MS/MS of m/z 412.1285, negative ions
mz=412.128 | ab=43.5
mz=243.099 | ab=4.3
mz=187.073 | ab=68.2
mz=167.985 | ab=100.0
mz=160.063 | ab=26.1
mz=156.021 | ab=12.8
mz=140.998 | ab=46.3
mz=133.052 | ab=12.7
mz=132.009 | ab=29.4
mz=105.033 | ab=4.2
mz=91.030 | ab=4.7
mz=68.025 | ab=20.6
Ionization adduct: [M-H]-
Proposed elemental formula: C19H20ClN7O2
Which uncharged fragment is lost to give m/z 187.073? C11H12ClNO2
Best-matching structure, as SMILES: COc1ccc(Cl)cc1NC(=O)C1CCCN(c2cc(-n3cncn3)ncn2)C1
Which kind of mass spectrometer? Orbitrap ID-X, MSn scans merged into one pseudo-MS2
CE: merged NCE 20/40/45/60
